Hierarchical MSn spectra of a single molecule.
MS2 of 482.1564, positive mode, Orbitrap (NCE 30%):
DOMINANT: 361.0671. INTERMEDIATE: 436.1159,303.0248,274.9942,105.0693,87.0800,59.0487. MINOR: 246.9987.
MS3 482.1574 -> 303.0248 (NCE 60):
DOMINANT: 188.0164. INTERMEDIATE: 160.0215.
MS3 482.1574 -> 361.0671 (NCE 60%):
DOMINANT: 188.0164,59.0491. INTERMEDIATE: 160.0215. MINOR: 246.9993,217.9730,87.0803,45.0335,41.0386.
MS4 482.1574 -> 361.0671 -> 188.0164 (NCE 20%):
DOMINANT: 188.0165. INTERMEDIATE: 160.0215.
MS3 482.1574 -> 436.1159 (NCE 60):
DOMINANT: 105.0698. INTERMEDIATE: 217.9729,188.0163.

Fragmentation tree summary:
C25H28N3O3S2+ -(C11H17NO)-> C14H11N2O2S2+
C25H28N3O3S2+ -(C8H11N)-> C17H17N2O3S2+
C25H28N3O3S2+ -(C2H6O)-> C23H22N3O2S2+
Q: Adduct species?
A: [M+H]+
Q: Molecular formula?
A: C25H27N3O3S2
Q: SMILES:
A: CCOCCCn1c(SCC(=O)NCc2ccc(C)cc2)nc2c(sc3ccccc32)c1=O
